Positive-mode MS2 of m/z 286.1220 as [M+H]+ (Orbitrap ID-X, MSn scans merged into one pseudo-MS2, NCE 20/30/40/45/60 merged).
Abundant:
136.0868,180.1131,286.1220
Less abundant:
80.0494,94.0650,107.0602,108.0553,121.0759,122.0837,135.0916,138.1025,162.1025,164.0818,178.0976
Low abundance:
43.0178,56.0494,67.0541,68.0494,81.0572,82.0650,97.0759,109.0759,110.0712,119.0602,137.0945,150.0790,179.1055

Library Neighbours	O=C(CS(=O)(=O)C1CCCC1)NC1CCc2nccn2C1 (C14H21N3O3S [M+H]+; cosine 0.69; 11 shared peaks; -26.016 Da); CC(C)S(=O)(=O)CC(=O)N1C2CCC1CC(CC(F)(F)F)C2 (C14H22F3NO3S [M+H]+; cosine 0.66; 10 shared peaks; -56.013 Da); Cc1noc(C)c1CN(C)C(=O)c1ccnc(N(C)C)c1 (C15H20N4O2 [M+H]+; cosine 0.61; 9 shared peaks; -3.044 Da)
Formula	C12H19N3O3S
Precursor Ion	C12H20N3O3S+
Fragments	180.1131 C9H14N3O+, 138.1025 C7H12N3+, 136.0868 C7H10N3+
Smiles	CC(C)S(=O)(=O)CC(=O)Nc1c2c(nn1C)CCC2
